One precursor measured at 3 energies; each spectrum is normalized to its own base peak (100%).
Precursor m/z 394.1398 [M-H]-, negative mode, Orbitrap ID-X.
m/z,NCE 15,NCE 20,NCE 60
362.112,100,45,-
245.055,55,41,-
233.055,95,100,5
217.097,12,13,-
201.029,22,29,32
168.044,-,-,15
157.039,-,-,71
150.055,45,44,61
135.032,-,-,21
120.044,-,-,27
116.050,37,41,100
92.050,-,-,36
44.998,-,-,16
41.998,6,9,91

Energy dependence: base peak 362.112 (C20H16N3O4-) at low CE -> 116.050 (C8H6N-) at high CE.
- Which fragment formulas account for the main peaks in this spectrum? 362.112 C20H16N3O4-; 245.055 C12H9N2O4-; 233.055 C11H9N2O4-; 217.097 C12H13N2O2-; 201.029 C10H5N2O3-; 168.044 C11H6NO-; 157.039 C9H5N2O-; 150.055 C8H8NO2-
- Elemental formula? C21H21N3O5
- What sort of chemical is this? Carboxylic acids and derivatives
- Structural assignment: COC(=O)c1ccccc1NC(=O)NC(Cc1c[nH]c2ccccc12)C(=O)OC
